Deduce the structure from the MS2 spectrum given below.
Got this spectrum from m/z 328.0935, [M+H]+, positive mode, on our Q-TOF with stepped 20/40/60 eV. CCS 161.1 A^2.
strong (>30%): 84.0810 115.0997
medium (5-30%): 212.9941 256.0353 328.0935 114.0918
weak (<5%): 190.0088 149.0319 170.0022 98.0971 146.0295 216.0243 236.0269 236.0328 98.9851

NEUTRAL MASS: 327.0864
PRECURSOR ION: C11H17F3N3O3S+
FORMULA: C11H16F3N3O3S
RDBE: 4
SMILES: Cn1cc(S(=O)(=O)N2CCOC(C)(C)C2)c(C(F)(F)F)n1
